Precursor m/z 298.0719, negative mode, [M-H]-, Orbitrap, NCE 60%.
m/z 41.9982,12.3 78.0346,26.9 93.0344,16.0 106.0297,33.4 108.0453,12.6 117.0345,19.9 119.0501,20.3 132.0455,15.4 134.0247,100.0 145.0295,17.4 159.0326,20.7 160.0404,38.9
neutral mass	299.0794
formula	C16H13NO5
fragments	160.0404 C9H6NO2-, 159.0326 C9H5NO2-, 134.0247 C7H4NO2-, 106.0297 C6H4NO-, 78.0346 C5H4N-
class	Hydroxycinnamic acids and derivatives
np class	Alkaloids; Anthranilic acid alkaloids; Anthranillic acid derivatives
smiles	O=C(C=Cc1ccc(O)cc1)Nc1ccc(O)cc1C(=O)O
name	Avenanthramide A
main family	Poaceae
